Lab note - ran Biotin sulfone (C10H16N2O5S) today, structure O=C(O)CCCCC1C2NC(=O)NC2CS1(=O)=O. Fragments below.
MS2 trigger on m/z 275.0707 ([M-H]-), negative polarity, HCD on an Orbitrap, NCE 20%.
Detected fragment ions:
<41.998, 77> [CNO-]
<150.092, 876> [C9H12NO-]
<168.102, 750> [C9H14NO2-]
<171.048, 93> [C8H11O2S-]
<179.038, 92> [C6H11O4S-]
<188.074, 113> [C8H14NO2S-]
<194.081, 244> [C10H12NO3-]
<211.108, 414> [C10H15N2O3-]
<214.054, 278> [C9H12NO3S-]
<215.038, 77> [C9H11O4S-]
<232.064, 772> [C9H14NO4S-]
<275.070, 1000> [C10H15N2O5S-]
